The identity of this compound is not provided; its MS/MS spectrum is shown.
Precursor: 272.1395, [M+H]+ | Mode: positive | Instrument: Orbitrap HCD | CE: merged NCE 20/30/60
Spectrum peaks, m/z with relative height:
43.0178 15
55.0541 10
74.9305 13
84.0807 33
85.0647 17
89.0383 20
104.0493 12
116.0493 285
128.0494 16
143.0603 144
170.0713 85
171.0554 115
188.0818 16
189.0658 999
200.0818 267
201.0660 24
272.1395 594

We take [M+H]+, so the intact neutral weighs 272.1395 - 1.0073 = 271.1322 Da.
The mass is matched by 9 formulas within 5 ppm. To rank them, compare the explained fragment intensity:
C15H17N3O2 +0.5 ppm, 99%
C7H21N5O4S +2.9 ppm, 74%
C7H19ClFN7O -0.5 ppm, 59%
The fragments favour C15H17N3O2 (+0.5 ppm; RDBE 9).
Candidate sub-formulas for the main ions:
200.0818 C11H10N3O+, loss of C4H8O
171.0554 C10H7N2O+, loss of C5H11NO
170.0713 C10H8N3+, loss of C5H10O2
143.0603 C9H7N2+, loss of C6H11NO2
84.0807 C5H10N+, loss of C10H8N2O2
Annotation: CC1(CNC(=O)c2cnc(-c3ccccc3)[nH]2)COC1, C15H17N3O2
